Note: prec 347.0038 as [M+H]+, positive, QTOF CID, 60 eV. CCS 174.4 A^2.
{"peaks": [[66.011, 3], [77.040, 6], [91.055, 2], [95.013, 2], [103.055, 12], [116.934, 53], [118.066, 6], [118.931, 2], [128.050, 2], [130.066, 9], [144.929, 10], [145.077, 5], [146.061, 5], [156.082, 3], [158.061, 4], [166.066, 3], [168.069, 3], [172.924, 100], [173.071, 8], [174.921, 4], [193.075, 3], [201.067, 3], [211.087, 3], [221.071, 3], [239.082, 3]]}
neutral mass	345.9953
formula	C15H11BrN2O3
fragments	172.924 C5H2BrO2+; 144.929 C4H2BrO+; 116.934 C3H2Br+
groups	amide; benzene ring; furan; aryl bromide
smiles	o1c(Br)ccc1C(=O)Nc1cc(-c2ncco2)ccc1C
name	5-bromo-N-[2-methyl-5-(1,3-oxazol-2-yl)phenyl]furan-2-carboxamide
